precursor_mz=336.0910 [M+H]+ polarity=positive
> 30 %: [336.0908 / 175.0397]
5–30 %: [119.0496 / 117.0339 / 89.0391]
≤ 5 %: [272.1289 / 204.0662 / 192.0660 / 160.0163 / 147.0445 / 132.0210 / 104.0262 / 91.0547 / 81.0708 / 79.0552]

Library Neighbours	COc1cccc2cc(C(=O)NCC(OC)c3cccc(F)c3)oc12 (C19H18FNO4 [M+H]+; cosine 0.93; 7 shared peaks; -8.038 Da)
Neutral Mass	335.0827
Formula	C16H17NO5S
Fragments	175.0397 C10H7O3+; 119.0496 C8H7O+; 117.0339 C8H5O+; 91.0547 C7H7+; 89.0391 C7H5+
Smiles	COc1cccc2cc(C(=O)N3CC(C4CS(=O)(=O)C4)C3)oc12
Instrument	Bruker timsTOF Pro 2
Collision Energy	stepped 20/40/60 eV
